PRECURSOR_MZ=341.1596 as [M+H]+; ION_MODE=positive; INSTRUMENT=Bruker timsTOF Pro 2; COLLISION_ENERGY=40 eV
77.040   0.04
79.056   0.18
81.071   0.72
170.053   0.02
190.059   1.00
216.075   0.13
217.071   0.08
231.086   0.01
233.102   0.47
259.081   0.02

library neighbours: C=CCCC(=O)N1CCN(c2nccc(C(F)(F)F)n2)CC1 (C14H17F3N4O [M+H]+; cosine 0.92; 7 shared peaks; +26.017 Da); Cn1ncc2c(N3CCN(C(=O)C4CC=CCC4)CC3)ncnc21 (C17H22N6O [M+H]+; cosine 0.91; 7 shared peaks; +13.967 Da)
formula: C16H19F3N4O
fragments: 233.102 C9H12F3N4+, 217.071 C8H8F3N4+, 216.075 C9H9F3N3+, 190.059 C7H7F3N3+, 81.071 C6H9+
smiles: O=C(C1CC=CCC1)N1CCN(c2nccc(C(F)(F)F)n2)CC1
name: 2-[4-(cyclohex-3-ene-1-carbonyl)piperazin-1-yl]-4-(trifluoromethyl)pyrimidine
